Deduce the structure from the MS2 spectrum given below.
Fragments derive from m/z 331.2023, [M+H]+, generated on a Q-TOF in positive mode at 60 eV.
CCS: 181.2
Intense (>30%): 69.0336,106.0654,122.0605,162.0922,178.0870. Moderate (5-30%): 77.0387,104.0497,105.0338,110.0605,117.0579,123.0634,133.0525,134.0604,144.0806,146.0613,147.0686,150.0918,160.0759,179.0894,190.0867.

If [M+H]+ is correct, the neutral compound is 331.2023 - 1.0073 = 330.1950 Da.
25 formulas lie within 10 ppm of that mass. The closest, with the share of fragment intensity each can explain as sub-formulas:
C12H26N8OS 0.0 ppm, 90%
C19H26N2O3 +2.1 ppm, 95%
C13H27N6O2P +5.2 ppm, 88%
C12H23FN8O2 +6.7 ppm, 90%
C14H24F2N6O -8.9 ppm, 66%
Top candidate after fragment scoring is C19H26N2O3 at +2.1 ppm with RDBE 8.
Which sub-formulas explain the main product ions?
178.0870 C10H12NO2+, loss of C9H15NO
162.0922 C10H12NO+, loss of C9H15NO2
122.0605 C7H8NO+, loss of C12H19NO2
106.0654 C7H8N+, loss of C12H19NO3
105.0338 C7H5O+, loss of C12H22N2O2
104.0497 C7H6N+, loss of C12H21NO3
69.0336 C4H5O+, loss of C15H22N2O2
Substructures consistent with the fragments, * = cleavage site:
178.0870 *Oc1cccc(N2CCCC2=O)c1
162.0922 *c1cccc(N2CCCC2=O)c1
105.0338 *COc1cccc(*)c1
69.0336 *CCCC(*)=O
Identified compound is N-cycloheptyl-2-[3-(2-oxopyrrolidin-1-yl)phenoxy]acetamide; C19H26N2O3; O=C(COc1cccc(N2CCCC2=O)c1)NC1CCCCCC1
